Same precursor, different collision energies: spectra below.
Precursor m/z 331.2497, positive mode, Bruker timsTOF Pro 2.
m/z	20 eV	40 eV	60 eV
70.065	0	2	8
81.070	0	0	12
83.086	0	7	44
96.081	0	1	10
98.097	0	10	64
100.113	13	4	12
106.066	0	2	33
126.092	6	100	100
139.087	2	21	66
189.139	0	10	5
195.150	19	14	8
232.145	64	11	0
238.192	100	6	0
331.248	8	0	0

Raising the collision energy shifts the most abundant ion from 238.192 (C13H24N3O+) to 126.092 (C7H12NO+).
{"adduct": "[M+H]+", "fragments": "238.192 C13H24N3O+, 232.145 C13H18N3O+, 195.150 C11H19N2O+, 189.139 C12H17N2+, 139.087 C7H11N2O+, 126.092 C7H12NO+, 106.066 C7H8N+, 100.113 C6H14N+", "formula": "C19H30N4O", "smiles": "N(C(=O)N1CCCCC1C)C1CCN(CCc2ccncc2)CC1"}
